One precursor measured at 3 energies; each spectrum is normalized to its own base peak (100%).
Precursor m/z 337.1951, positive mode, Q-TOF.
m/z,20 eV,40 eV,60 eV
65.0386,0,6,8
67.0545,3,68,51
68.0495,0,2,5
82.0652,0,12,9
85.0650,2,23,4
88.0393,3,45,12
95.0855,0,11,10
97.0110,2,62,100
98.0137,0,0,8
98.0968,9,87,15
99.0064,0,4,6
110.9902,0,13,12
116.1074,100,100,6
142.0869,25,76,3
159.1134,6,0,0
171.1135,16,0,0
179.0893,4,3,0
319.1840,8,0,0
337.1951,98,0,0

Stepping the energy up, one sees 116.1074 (C6H14NO+) lose its lead to 97.0110 (C5H5S+).
Adduct	[M+H]+
Fragments	171.1135 C8H15N2O2+; 142.0869 C7H12NO2+; 116.1074 C6H14NO+; 98.0968 C6H12N+; 97.0110 C5H5S+; 95.0855 C7H11+; 85.0650 C5H9O+; 82.0652 C5H8N+
Formula	C18H28N2O2S
Smiles	CN(CC1CC(O)C1)C(=O)NCC1(c2cccs2)CCCCC1
Name	3-[(3-hydroxycyclobutyl)methyl]-3-methyl-1-{[1-(thiophen-2-yl)cyclohexyl]methyl}urea
